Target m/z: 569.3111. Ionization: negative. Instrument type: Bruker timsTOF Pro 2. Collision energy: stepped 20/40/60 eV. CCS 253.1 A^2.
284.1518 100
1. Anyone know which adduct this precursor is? [2M-H]-
2. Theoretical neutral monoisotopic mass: 285.1590
3. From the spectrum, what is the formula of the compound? C15H19N5O
4. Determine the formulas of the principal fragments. 284.1518 C15H18N5O-
